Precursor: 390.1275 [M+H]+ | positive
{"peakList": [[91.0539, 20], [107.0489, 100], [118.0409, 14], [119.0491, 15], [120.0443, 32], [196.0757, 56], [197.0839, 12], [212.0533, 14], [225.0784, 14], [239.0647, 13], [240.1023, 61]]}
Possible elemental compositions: C11H24N3O10P (+0.8 ppm), C22H19N3O2S (+1.1 ppm), C14H15N9O5 (+1.6 ppm), C21H24ClNO2S (-3.6 ppm); 66 CHNOPSFCl formulas within 5 ppm
Elemental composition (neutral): C22H19N3O2S
MS2 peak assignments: 107.0489 C7H7O+; 91.0539 C7H7+
Detected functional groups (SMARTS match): methoxy; benzene ring
Any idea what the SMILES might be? COc1ccccc1-c1nc(=Nc2ccccc2)sn1-c1ccccc1OC
Which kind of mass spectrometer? Orbitrap ID-X
Collision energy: NCE 60
